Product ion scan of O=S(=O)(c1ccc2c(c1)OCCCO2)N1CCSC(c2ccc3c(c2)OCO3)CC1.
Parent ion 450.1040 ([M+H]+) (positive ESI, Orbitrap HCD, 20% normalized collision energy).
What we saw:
High: 88.0214 / 149.0597 / 302.0517 | Mid: 131.0491 / 161.0597 / 213.0217 / 242.0481 | Low: 163.0754
